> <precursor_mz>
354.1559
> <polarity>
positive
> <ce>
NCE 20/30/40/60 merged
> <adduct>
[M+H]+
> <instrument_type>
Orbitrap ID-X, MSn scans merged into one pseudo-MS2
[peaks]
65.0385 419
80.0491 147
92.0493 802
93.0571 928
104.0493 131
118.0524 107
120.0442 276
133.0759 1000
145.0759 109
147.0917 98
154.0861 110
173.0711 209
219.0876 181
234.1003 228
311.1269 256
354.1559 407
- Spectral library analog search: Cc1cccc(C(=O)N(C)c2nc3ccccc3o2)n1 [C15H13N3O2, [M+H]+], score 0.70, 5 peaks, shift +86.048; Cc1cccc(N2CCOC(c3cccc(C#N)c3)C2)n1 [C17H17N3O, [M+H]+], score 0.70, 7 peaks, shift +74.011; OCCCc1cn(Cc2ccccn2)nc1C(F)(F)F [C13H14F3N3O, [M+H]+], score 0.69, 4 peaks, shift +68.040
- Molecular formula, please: C18H19N5O3
- Fragment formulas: 219.0876 C10H11N4O2+, 154.0861 C8H12NO2+, 120.0442 C7H6NO+, 104.0493 C7H6N+, 93.0571 C6H7N+, 92.0493 C6H6N+, 80.0491 C5H6N+
- Structure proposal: COc1cc(NC(=O)c2nnn(Cc3ccncc3)c2C)cc(OC)c1
